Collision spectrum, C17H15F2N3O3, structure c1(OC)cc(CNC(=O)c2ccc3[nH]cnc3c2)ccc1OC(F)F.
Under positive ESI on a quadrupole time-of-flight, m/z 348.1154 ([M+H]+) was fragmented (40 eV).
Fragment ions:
91.0548|6% 117.0450|16% 119.0516|5% 145.0401|100% 158.0714|4% 264.1134|9%
